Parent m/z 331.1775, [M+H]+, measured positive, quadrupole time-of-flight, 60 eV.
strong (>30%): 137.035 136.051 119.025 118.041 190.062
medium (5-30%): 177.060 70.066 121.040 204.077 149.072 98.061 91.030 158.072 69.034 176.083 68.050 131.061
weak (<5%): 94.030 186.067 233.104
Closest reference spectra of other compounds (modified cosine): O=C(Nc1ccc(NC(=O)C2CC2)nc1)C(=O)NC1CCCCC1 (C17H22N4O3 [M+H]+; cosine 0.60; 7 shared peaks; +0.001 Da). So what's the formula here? C17H22N4O3. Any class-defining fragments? 70.066 = pyrrolinium (proline/pyrrolidine immonium). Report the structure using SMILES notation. c1(C2CCN(C(=O)CC)C2)nc(-c2ccnc(OC(C)C)c2)no1.
